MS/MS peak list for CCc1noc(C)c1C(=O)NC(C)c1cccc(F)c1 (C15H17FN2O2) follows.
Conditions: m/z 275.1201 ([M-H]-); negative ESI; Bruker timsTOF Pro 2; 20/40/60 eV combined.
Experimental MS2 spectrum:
peak 65.9991 I=65
peak 82.0307 I=165
peak 83.0504 I=27
peak 92.0510 I=135 [C6H6N-]
peak 95.0302 I=148 [C6H4F-]
peak 110.0618 I=711
peak 136.0558 I=59 [C8H7FN-]
peak 137.0362 I=29 [C6H5N2O2-]
peak 152.0593 I=144 [C7H8N2O2-]
peak 164.0515 I=184 [C9H7FNO-]
peak 204.0811 I=20
peak 275.1209 I=999 [C15H16FN2O2-]
CCS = 165.1
